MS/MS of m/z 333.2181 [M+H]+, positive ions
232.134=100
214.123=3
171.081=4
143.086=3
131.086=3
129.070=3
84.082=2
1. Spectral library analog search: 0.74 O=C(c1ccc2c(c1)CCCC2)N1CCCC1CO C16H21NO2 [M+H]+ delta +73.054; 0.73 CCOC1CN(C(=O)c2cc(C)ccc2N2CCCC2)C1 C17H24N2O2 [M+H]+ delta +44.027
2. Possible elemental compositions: C16H29FN2O4 (-0.9 ppm), C19H28N2O3 (+2.5 ppm), C9H26F2N8O3 (+3.7 ppm), C13H29N6O2P (+5.6 ppm); 19 CHNOPSFCl formulas within 10 ppm
3. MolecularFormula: C19H28N2O3
4. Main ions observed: 232.134 C14H18NO2+, 214.123 C14H16NO+, 171.081 C12H11O+
5. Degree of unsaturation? 7
6. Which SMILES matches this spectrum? OC(=O)c1ccccc1C1CCN(C(C)C(=O)N(CC)CC)CC1
7. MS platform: Bruker timsTOF Pro 2
8. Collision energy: 40 eV
9. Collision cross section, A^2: 183.6
